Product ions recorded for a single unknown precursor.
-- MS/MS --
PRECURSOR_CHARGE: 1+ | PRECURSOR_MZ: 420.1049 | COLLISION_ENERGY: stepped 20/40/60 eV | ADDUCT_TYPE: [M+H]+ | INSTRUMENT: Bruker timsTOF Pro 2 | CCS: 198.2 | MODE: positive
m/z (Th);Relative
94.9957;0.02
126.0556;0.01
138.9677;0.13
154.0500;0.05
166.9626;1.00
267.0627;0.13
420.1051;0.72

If [M+H]+ is correct, the neutral compound is 420.1049 - 1.0073 = 419.0976 Da.
formula_candidates=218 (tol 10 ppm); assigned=C19H21N3O4S2; error=+0.7 ppm; rdbe=11
Candidate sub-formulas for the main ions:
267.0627 C12H15N2OS2+, loss of C7H7NO3
166.9626 C7H3OS2+, loss of C12H19N3O3
154.0500 C7H8NO3+, loss of C12H14N2OS2
138.9677 C6H3S2+, loss of C13H19N3O4
Assign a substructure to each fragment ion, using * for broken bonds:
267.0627 *N1CCC(N(C)C(=O)c2cc3sccc3s2)C1
166.9626 *C(=O)c1cc2sccc2s1
154.0500 *C(=O)CCN1C(=O)CCC1=O
138.9677 *c1cc2sccc2s1
Annotation: C1CC(N(C)C(=O)c2cc3sccc3s2)CN1C(=O)CCN1C(=O)CCC1=O, C19H21N3O4S2
